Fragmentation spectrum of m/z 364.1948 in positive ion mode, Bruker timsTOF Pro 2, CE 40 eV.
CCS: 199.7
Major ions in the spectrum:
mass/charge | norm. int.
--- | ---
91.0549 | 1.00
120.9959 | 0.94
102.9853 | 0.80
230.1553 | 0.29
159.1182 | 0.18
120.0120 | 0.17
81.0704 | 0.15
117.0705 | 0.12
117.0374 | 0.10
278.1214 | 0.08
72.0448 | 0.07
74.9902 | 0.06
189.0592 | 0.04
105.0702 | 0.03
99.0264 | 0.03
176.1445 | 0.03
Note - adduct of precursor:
[M+H]+
State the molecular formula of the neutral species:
C20H29NO3S
Detected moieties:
amide; benzene ring
What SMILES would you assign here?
O=C(CCS(=O)(=O)C1CCCC1)NC1CCC(c2ccccc2)CC1
